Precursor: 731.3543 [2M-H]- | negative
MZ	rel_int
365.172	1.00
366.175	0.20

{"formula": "C19H22N6O2", "instrument": "Bruker timsTOF Pro 2", "collision_energy": "60 eV", "ccs": "263.4"}
